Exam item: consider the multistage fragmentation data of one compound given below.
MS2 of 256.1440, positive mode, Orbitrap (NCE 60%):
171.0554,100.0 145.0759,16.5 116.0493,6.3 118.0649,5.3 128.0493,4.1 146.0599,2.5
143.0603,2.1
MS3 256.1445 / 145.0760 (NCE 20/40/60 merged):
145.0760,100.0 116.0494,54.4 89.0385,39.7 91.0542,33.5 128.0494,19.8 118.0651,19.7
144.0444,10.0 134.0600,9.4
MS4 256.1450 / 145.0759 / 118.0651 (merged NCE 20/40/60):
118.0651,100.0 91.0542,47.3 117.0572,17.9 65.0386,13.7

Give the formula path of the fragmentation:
C15H18N3O+, minus C6H9NO gives C9H9N2+, minus CHN gives C8H8N+
What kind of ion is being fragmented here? [M+H]+. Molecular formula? C15H17N3O. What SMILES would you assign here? c1cccc2cc(NC(=O)NC3CCCC3)cnc12.
